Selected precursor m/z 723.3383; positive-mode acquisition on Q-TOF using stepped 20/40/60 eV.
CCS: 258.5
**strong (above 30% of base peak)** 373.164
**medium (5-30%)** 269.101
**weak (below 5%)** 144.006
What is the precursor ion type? [2M+Na]+
Formula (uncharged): C20H22N4O2
Give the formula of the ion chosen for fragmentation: C40H44N8NaO4+
Write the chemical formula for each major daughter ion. 373.164 C20H22N4NaO2+; 269.101 C12H14N4NaO2+; 144.006 C6H3NNaO2+
Deduced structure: CC(Oc1ccc(C(=O)NCCCn2cccn2)cn1)c1ccccc1
Name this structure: 6-(1-phenylethoxy)-N-[3-(1H-pyrazol-1-yl)propyl]pyridine-3-carboxamide
